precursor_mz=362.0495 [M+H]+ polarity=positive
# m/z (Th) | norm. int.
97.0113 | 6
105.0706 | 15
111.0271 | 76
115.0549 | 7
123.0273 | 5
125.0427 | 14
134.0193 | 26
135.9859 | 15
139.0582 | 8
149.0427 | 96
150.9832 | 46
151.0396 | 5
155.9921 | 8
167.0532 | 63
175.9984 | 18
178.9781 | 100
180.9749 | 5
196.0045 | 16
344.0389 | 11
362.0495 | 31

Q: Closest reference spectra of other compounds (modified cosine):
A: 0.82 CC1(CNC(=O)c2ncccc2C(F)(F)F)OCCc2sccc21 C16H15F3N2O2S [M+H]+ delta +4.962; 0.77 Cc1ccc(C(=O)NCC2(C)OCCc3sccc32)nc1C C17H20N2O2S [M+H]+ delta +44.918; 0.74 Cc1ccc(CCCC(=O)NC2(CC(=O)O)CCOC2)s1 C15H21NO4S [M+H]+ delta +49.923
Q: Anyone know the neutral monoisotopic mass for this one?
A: 361.0418
Q: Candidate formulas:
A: C15H6F3N5O3 (-0.1 ppm), C15H14F3NO2S2 (+1.2 ppm), C11H10F3N7S2 (+8.6 ppm), C8H15F4NO8S (-8.9 ppm), C10H13F2NO11 (-9.5 ppm); 136 CHNOPSFCl formulas within 10 ppm
Q: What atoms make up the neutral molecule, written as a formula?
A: C15H14F3NO2S2
Q: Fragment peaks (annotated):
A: 196.0045 C6H5F3NOS+; 178.9781 C6H2F3OS+; 150.9832 C5H2F3S+
Q: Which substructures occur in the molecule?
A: amide, thiophene, trifluoromethyl
Q: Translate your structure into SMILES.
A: CC1(CNC(=O)c2ccsc2C(F)(F)F)OCCc2sccc21
Q: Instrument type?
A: Bruker timsTOF Pro 2
Q: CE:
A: 20/40/60 eV combined
Q: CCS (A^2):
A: 168.7
